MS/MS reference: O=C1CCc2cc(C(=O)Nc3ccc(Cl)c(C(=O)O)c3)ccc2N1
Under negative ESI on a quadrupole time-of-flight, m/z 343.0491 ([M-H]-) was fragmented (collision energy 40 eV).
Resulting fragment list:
**strong [above 30% of base peak]** 263.083 [C16H11N2O2-], 213.067
**medium [5-30%]** 146.062 [C9H8NO-]
CCS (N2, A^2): 183.5
